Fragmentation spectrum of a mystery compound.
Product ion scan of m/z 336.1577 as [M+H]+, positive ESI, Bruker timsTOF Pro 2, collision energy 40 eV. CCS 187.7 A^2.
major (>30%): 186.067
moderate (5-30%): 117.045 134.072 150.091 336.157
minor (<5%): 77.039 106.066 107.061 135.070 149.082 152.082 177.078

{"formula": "C17H17N7O", "smiles": "Cc1nn(-c2ccccc2)nc1C(=O)N1CCc2nnc(N)cc2C1"}
